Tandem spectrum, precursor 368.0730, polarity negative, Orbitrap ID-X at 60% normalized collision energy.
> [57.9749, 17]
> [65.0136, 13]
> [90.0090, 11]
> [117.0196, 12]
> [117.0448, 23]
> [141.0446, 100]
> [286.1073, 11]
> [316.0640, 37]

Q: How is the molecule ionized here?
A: [M+Cl]-
Q: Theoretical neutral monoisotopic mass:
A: 333.1048
Q: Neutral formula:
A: C18H15N5S
Q: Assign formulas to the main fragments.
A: 316.0640 C17H10N5S-, 286.1073 C17H12N5-
Q: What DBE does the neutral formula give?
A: 14
Q: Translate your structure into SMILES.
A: CSc1nc(Nc2ccccc2)c2cnn(-c3ccccc3)c2n1
